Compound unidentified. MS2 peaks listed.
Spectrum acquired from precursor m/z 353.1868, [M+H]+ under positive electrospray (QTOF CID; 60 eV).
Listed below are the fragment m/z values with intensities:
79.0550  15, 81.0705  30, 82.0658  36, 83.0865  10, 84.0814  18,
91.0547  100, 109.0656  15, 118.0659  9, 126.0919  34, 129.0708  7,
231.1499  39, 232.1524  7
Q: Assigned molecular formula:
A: C21H24N2O3
Q: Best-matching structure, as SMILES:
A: NC(=O)CC1CCN(C(=O)C(Oc2ccccc2)c2ccccc2)CC1
Q: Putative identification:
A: 2-[1-(2-phenoxy-2-phenylacetyl)piperidin-4-yl]acetamide
